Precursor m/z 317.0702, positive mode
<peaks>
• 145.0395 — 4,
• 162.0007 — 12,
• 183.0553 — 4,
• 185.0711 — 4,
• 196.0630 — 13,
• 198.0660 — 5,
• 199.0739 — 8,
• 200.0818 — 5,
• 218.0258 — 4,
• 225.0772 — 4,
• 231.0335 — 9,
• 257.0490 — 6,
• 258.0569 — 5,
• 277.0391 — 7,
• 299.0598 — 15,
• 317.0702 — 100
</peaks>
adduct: [M+H]+
formula: C14H12N4O3S
fragments: 299.0598 C14H11N4O2S+, 277.0391 C11H9N4O3S+, 231.0335 C10H7N4OS+
smiles: C=CCn1c(=O)c2ccccc2n2c(SCC(=O)O)nnc12
name: [(4-allyl-5-oxo-4,5-dihydro[1,2,4]triazolo[4,3-a]quinazolin-1-yl)thio]acetic acid
instrument: Orbitrap ID-X
collision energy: NCE 20/45/60 merged
